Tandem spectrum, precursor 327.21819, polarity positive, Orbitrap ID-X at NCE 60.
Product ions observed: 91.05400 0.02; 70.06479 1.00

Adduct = [M+H]+
Formula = C19H26N4O
Fragments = 70.06479 C4H8N+
Smiles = CCC(Cc1ccccc1)NC(=O)N1CCCC1c1cnn(C)c1
